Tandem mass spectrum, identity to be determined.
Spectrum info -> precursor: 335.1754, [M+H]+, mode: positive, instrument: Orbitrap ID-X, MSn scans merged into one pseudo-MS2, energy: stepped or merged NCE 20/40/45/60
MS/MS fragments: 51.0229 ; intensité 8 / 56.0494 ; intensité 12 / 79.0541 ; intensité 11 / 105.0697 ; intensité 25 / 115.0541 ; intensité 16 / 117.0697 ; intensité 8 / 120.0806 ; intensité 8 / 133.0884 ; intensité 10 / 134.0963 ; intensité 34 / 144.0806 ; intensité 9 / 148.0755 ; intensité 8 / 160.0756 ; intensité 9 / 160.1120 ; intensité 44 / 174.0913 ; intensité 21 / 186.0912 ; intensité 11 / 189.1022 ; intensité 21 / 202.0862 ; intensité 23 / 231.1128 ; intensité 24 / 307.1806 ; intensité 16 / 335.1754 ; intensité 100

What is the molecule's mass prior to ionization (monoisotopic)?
334.1681
Annotated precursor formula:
C21H23N2O2+
Exercise: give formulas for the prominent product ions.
307.1806 C20H23N2O+, 231.1128 C13H15N2O2+, 202.0862 C12H12NO2+, 189.1022 C11H13N2O+, 174.0913 C11H12NO+, 160.1120 C11H14N+, 134.0963 C9H12N+, 105.0697 C8H9+
Neutral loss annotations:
CO (carbon monoxide) to 307.1806
What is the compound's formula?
C21H22N2O2
Name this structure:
3-(3,4-dihydroisoquinolin-2(1H)-yl)-1-(3,4-dimethylphenyl)pyrrolidine-2,5-dione
Report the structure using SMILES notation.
Cc1ccc(N2C(=O)CC(N3CCc4ccccc4C3)C2=O)cc1C
